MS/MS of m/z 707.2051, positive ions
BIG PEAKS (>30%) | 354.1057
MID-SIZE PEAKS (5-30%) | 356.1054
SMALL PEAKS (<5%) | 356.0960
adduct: [2M+H]+
formula: C14H19N5O2S2
instrument: Bruker timsTOF Pro 2
collision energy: 20 eV
ccs: 253.8
